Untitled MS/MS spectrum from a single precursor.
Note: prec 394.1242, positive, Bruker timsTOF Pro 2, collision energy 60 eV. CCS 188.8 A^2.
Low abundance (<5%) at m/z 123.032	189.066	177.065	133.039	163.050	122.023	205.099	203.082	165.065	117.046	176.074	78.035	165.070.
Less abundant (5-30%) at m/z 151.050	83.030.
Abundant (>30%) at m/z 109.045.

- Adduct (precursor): [M+H]+
- Give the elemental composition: C18H20FN3O4S
- Please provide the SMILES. c1cc(C(=O)O)cnc1N1CCC(NS(=O)(=O)Cc2ccc(F)cc2)CC1
- Give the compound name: 6-{4-[(4-fluorophenyl)methanesulfonamido]piperidin-1-yl}pyridine-3-carboxylic acid
